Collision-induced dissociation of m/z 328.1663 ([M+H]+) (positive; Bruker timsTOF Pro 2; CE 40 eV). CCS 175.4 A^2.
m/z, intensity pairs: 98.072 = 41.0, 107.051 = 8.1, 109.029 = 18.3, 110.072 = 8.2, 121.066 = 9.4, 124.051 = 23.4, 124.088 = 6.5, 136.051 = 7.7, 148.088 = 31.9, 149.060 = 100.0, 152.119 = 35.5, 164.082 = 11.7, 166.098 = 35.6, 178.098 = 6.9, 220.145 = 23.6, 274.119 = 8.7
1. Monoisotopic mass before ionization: 327.1583
2. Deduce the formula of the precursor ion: C18H22N3O3+
3. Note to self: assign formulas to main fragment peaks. 166.098 C8H12N3O+; 149.060 C9H9O2+; 98.072 C4H8N3+
4. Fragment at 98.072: C4H8N3+
5. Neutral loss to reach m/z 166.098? C10H10O2
6. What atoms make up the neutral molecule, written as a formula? C18H21N3O3
7. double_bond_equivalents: 10
8. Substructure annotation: amide; benzene ring; pyrazole
9. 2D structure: c1(C)cnn(CC2CC2)c1NC(=O)C1Oc2ccccc2OC1C
